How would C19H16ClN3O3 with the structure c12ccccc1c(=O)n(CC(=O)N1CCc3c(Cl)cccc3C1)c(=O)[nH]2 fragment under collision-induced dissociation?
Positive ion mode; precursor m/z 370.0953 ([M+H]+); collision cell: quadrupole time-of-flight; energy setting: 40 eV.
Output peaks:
#1 146.0243 999
#2 168.0585 256
#3 175.0508 805
CCS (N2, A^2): 183.7
